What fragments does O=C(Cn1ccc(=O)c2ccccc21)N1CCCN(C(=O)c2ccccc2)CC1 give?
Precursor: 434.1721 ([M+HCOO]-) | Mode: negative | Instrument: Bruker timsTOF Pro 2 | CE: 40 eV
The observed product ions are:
120.045, 14 = C7H6NO-; 144.046, 7 = C9H6NO-; 158.058, 5; 184.041, 100 = C11H6NO2-; 203.118, 24 = C12H15N2O-; 262.088, 14; 262.143, 2; 388.170, 5 = C23H22N3O3-
